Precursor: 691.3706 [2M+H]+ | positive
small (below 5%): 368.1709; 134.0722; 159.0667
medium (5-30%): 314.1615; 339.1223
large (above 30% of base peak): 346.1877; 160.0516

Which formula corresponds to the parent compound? C17H23N5O3
Identity: methyl 4-[1-({5-methylpyrazolo[1,5-a]pyrimidin-3-yl}formamido)ethyl]piperidine-1-carboxylate
2D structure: c1cc(C)nc2c(C(=O)NC(C)C3CCN(C(=O)OC)CC3)cnn12
Instrument: Bruker timsTOF Pro 2
Collision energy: 20/40/60 eV combined
CCS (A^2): 245.4
